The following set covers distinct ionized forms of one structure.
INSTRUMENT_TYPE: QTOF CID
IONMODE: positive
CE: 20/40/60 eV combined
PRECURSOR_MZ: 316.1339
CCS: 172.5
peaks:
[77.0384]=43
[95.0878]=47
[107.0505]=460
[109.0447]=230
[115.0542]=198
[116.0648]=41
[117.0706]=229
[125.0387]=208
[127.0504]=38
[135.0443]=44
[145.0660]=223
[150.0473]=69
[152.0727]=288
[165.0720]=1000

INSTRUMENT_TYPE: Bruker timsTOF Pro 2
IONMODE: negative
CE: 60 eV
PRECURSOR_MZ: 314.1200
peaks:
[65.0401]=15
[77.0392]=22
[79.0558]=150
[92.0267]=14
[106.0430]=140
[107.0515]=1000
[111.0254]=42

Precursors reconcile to 315.1266 from 316.1339 as [M+H]+; 315.1273 from 314.1200 as [M-H]-.
{"formula": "C18H18FNO3", "fragments": "from the [M+H]+ precursor, 165.0720 C10H10FO+, 150.0473 C9H7FO+, 125.0387 C10H5+, 115.0542 C9H7+, 109.0447 C7H6F+", "smiles": "O=C(Cc1cccc(O)c1)NC1CCCOc2c(F)cccc21", "name": "N-(9-fluoro-2,3,4,5-tetrahydro-1-benzoxepin-5-yl)-2-(3-hydroxyphenyl)acetamide"}
